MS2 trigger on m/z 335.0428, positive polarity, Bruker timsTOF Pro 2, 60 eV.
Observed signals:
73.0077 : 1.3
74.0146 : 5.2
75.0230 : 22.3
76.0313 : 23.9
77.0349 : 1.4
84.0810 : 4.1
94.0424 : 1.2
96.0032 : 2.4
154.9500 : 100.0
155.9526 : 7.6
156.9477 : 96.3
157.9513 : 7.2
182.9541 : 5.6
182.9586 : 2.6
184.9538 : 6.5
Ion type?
[M+H]+
Give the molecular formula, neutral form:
C12H19BrN2O2S
Compound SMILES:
CCC(N)(CC)CNS(=O)(=O)c1ccccc1Br
